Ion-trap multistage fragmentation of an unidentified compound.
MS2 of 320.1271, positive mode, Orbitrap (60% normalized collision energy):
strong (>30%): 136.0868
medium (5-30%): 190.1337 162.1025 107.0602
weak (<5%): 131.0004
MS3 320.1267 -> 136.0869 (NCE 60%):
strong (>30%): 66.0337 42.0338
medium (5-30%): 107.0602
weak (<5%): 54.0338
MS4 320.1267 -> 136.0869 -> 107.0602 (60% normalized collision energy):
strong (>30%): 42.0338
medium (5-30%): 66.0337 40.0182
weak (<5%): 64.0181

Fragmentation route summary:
C15H19ClN5O+ -(C8H9ClN2O)-> C7H10N3+ -(CH3N)-> C6H7N2+
1. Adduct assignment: [M+H]+
2. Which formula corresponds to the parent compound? C15H18ClN5O
3. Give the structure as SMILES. Cc1cc(N2CCC(Oc3ncc(Cl)cn3)CC2)nc(C)n1
